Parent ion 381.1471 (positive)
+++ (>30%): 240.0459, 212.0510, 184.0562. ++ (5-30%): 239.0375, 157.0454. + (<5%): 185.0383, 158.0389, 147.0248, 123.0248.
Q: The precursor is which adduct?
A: [M+H]+
Q: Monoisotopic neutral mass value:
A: 380.1397
Q: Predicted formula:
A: C19H17FN6O2
Q: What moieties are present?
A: amide; benzene ring; aryl fluoride
Q: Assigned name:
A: 3-(4-fluorophenyl)-N-[1-(1H-1,2,3,4-tetrazol-5-yl)butyl]-2,1-benzoxazole-5-carboxamide
Q: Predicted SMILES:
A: O=C(NC(CCC)c1nnn[nH]1)c1ccc2noc(-c3ccc(F)cc3)c2c1
Q: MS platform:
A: Bruker timsTOF Pro 2
Q: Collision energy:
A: 40 eV
Q: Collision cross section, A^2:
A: 196.2
